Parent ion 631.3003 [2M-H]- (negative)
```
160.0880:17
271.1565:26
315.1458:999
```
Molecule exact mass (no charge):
316.1535
What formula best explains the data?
C16H20N4O3
For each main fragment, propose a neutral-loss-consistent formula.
315.1458 C16H19N4O3-
Tentative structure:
c1(C)nn2c(C)cc(C)nc2c1C(=O)N1CCC(C(=O)O)CC1
Instrument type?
Bruker timsTOF Pro 2
CE:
40 eV
Collision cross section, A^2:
241.8
